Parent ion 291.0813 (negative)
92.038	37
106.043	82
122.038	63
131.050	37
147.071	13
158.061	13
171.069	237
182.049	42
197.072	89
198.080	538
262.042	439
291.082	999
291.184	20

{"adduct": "[M-H]-", "formula": "C14H16N2O3S", "precursor_ion": "C14H15N2O3S-", "smiles": "CCOc1ccc(S(=O)(=O)Nc2ccncc2)cc1C", "name": "4-ethoxy-3-methyl-N-(pyridin-4-yl)benzene-1-sulfonamide", "instrument": "Bruker timsTOF Pro 2", "collision_energy": "stepped 20/40/60 eV", "ccs": "170.7"}
